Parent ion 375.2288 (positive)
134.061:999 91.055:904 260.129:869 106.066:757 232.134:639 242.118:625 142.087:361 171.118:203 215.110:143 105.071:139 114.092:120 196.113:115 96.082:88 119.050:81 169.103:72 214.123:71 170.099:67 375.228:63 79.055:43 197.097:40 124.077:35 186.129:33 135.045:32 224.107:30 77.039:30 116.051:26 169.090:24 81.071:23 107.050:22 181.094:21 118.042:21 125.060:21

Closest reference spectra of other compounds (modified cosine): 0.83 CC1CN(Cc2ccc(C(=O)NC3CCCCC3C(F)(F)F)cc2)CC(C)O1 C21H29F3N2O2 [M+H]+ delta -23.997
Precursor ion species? [M+H]+
Neutral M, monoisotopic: 374.2206
Best-fit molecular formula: C21H30N2O4
Annotated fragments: 260.129 C15H18NO3+; 134.061 C8H8NO+; 91.055 C7H7+
Identify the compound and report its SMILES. CC1CN(Cc2ccc(C(=O)NC3CCC(C(=O)O)CC3)cc2)CC(C)O1
Instrument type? Bruker timsTOF Pro 2
CE: 40 eV
CCS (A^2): 210.6
